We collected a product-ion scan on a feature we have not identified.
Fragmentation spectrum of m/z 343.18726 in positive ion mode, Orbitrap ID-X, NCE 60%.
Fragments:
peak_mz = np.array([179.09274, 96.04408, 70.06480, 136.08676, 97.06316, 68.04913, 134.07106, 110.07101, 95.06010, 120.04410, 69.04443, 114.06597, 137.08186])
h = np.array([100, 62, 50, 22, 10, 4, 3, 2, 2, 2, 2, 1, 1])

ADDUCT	[M+H]+
FORMULA	C17H22N6O2
SMILES	Cc1nc2n(n1)CC(NC(=O)N1CCC(Oc3ccncc3)C1)CC2
